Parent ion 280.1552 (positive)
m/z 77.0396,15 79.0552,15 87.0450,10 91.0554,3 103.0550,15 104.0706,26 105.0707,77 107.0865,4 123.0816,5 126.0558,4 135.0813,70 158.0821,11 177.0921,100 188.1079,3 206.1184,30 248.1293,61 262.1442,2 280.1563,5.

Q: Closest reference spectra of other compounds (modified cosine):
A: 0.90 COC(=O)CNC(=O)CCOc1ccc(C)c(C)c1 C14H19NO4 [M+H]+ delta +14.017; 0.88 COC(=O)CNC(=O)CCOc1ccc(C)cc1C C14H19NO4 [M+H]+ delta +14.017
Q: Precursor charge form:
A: [M+H]+
Q: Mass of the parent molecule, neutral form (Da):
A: 279.1471
Q: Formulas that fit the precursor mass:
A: C16H17N5 (-1.7 ppm), C15H21NO4 (+3.1 ppm), C10H22ClN5O2 (+6.2 ppm), C10H19F2N5O2 (-9.9 ppm); 15 CHNOPSFCl formulas within 10 ppm
Q: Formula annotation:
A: C15H21NO4
Q: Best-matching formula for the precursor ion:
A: C15H22NO4+
Q: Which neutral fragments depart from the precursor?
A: CH4O (methanol) to 248.1293
Q: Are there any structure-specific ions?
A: 77.0396 = phenyl
Q: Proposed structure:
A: COC(=O)CCNC(=O)CCOc1cc(C)ccc1C
Q: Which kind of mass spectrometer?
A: Bruker timsTOF Pro 2
Q: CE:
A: stepped 20/40/60 eV
Q: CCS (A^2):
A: 170.0
